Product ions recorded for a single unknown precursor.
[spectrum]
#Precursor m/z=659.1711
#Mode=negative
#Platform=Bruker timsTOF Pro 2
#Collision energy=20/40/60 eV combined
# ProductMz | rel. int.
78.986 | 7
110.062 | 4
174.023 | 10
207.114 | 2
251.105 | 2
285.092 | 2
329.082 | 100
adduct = [2M-H]-
formula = C13H18N2O6S
smiles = Cc1oc(CNC(=O)C2CCCN2S(C)(=O)=O)cc1C(=O)O
